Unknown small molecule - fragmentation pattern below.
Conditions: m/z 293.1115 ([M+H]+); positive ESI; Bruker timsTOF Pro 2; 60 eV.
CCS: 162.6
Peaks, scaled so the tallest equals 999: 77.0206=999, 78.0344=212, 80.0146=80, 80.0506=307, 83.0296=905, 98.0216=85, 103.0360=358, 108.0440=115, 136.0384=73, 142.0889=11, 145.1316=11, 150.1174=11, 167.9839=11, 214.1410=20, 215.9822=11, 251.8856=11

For [M+H]+ the neutral molecule weighs 293.1115 - 1.0073 = 292.1042.
Taking C12H15F3N2O3 from the 37 candidates at 10 ppm (+2.6 ppm error, RDBE 5).
Fragment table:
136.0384 C7H6NO2+, loss of C5H10F3NO
108.0440 C6H6NO+, loss of C6H10F3NO2
103.0360 C5H5F2+, loss of C7H11FN2O3
98.0216 C2H3F3N+, loss of C10H13NO3
Fragment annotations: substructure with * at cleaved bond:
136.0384 *C(=O)c1cc(C2CC2)no1
108.0440 *c1cc(C2CC2)no1
What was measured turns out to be CCC(NC(=O)c1cc(C2CC2)no1)C(O)C(F)(F)F, i.e. C12H15F3N2O3.
